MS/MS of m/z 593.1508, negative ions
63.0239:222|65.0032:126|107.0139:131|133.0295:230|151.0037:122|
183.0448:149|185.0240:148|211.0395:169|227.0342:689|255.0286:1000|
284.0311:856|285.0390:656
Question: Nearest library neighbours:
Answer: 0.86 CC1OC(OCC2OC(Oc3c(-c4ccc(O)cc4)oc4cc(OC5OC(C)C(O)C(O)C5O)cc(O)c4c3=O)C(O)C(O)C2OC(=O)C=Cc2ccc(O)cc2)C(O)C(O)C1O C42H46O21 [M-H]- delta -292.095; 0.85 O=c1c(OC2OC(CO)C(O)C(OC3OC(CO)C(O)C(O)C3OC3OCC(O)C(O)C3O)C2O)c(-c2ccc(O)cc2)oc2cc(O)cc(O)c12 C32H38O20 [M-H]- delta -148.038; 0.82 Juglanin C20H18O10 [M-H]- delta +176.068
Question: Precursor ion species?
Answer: [M-H]-
Question: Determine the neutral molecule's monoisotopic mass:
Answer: 594.1585
Question: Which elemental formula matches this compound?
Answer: C27H30O15
Question: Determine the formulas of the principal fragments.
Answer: 285.0390 C15H9O6-; 284.0311 C15H8O6-; 255.0286 C14H7O5-; 151.0037 C7H3O4-; 133.0295 C8H5O2-; 107.0139 C6H3O2-; 65.0032 C4HO-; 63.0239 C5H3-
Question: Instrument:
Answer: Orbitrap ID-X, MSn scans merged into one pseudo-MS2
Question: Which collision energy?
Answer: stepped or merged NCE 20/40/45/60
